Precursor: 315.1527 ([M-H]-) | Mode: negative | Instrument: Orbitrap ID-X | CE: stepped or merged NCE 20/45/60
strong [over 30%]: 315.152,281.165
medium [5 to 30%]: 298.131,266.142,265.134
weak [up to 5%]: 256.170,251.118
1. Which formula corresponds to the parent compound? C18H24N2OS
2. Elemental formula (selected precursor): C18H23N2OS-
3. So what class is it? Benzene and substituted derivatives / Phenylpropanes
4. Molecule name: Tyrphostin AG 879
5. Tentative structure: CC(C)(C)c1cc(C=C(C#N)C(N)=S)cc(C(C)(C)C)c1O
